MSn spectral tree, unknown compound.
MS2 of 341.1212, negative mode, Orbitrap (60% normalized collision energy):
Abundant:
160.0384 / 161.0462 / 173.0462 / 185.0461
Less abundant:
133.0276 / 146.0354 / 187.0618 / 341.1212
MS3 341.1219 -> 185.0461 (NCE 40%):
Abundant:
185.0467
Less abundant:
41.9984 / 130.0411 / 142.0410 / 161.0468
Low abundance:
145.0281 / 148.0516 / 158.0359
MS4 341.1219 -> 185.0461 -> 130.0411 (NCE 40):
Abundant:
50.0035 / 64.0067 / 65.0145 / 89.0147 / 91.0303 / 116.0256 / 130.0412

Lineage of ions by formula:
C18H15F2N4O- -(C9H10F2)-> C9H5N4O- -(C2HNO)-> C7H4N3-
{"adduct": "[M-H]-", "formula": "C18H16F2N4O", "smiles": "O=c1[nH]cnc2c(N3CCC(c4ccc(F)c(F)c4)CC3)nccc12"}
